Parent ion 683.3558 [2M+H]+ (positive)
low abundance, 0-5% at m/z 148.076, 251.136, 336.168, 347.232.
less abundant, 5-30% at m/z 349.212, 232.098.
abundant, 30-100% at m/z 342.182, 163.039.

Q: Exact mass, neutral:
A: 341.1739
Q: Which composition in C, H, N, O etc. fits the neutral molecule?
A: C19H23N3O3
Q: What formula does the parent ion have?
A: C38H47N6O6+
Q: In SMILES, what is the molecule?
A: Cc1nn(C)c(C)c1C1CCCN1C(=O)c1cccc2c1OCCO2
Q: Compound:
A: 4-[1-(2,3-dihydro-1,4-benzodioxine-5-carbonyl)pyrrolidin-2-yl]-1,3,5-trimethyl-1H-pyrazole
Q: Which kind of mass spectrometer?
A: Bruker timsTOF Pro 2
Q: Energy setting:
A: 20/40/60 eV combined
Q: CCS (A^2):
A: 250.7
